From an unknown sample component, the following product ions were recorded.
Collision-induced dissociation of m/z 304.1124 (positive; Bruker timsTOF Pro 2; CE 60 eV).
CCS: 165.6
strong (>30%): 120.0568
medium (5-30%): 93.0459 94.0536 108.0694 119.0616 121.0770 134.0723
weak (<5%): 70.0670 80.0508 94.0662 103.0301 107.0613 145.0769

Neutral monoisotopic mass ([M+H]+): 304.1124 - 1.0073 = 303.1051 Da
Of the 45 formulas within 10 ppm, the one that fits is C15H17N3O2S (+3.2 ppm, RDBE 9).
Peak-by-peak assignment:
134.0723 C7H8N3+, loss of C8H10O2S
121.0770 C7H9N2+, loss of C8H9NO2S
120.0568 C6H6N3+, loss of C9H12O2S
119.0616 C7H7N2+, loss of C8H11NO2S
108.0694 C6H8N2+, loss of C9H10NO2S
94.0536 C5H6N2+, loss of C10H12NO2S
93.0459 C5H5N2+, loss of C10H13NO2S
Portions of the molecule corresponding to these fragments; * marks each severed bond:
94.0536 *Nc1cccnc1*
93.0459 *Nc1cccnc1*
Verdict: O=S(=O)(Nc1cccnc1N1CCCC1)c1ccccc1 (formula C15H17N3O2S).
